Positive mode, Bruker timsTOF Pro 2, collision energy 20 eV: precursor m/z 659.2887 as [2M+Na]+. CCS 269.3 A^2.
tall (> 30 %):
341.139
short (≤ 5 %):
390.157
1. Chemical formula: C16H19FN4O2
